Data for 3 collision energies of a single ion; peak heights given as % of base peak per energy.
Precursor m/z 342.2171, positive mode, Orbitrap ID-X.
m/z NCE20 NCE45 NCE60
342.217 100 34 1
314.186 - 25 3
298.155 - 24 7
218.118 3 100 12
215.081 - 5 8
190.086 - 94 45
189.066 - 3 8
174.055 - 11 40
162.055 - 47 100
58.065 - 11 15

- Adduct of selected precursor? [M+H]+
- Propose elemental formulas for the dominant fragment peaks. 314.186 C18H24N3O2+; 298.155 C17H20N3O2+; 218.118 C13H16NO2+; 190.086 C11H12NO2+; 58.065 C3H8N+
- Suggest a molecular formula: C20H27N3O2
- Compound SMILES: CCOc1cc2nccc(N3CC4CN(C)CC4C3)c2cc1OCC
